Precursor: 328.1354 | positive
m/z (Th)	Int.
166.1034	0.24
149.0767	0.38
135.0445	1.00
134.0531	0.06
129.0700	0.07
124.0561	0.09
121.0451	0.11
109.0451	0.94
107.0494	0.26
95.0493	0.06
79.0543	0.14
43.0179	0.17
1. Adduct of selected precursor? [M+H]+
2. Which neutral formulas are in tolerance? C13H24Cl2FN3O (+0.2 ppm), C16H19F2NO4 (-0.3 ppm), C11H25N3O4S2 (-1.6 ppm), C10H20F2N5O3P (+2.9 ppm), C19H18FNO3 (+3.2 ppm); 25 CHNOPSFCl formulas within 5 ppm
3. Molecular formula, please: C19H18FNO3
4. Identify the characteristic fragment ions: 109.0451 = fluorobenzyl
5. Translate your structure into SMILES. C1(C(=O)NCC2(c3ccc(F)cc3)CC2)COc2ccccc2O1
6. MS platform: Orbitrap ID-X
7. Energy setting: NCE 60%
